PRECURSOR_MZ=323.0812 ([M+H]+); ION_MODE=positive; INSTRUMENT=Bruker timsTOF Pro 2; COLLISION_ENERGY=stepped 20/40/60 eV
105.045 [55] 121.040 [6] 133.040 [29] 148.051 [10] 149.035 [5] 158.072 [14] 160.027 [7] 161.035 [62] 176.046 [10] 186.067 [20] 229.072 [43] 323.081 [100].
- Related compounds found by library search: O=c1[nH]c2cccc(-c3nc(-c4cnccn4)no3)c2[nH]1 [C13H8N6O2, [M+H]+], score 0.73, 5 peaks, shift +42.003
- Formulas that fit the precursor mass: C13H14N4O4S (+1.1 ppm), C14H10N8S (-3.1 ppm), C12H17Cl2FN4O (-7.5 ppm), C13H19FO4S2 (+9.5 ppm); 83 CHNOPSFCl formulas within 10 ppm
- What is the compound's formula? C13H14N4O4S
- SMILES: c1ccc(-c2nc(CCS(=O)(=O)CC)no2)c2[nH]c(=O)[nH]c12
